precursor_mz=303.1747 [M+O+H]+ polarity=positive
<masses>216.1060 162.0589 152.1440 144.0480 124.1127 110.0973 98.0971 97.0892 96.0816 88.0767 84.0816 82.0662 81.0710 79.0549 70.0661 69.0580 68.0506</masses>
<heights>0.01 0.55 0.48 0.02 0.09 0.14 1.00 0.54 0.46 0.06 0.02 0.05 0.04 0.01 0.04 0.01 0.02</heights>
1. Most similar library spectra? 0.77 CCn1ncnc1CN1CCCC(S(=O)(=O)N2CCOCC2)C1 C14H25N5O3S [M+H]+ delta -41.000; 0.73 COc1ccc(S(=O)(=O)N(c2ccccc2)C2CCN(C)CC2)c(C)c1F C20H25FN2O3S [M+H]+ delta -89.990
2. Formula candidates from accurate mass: C9H21F3N6O (-1.3 ppm), C19H23FO (-2.7 ppm), C14H26N2O2S (+3.5 ppm), C11H25ClF2N4 (-3.7 ppm), C9H24F2N6S (-9.1 ppm); 14 CHNOPSFCl formulas within 10 ppm
3. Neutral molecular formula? C14H26N2O2S
4. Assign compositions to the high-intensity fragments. 162.0589 C6H12NO2S+; 98.0971 C6H12N+; 97.0892 C6H11N+
5. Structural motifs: tertiary amine; sulfonamide; pyrrolidine
6. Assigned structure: O=S(=O)(CC1CC1)N1CCCC(N2CCCC2)CC1
7. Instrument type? Bruker timsTOF Pro 2
8. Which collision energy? 40 eV
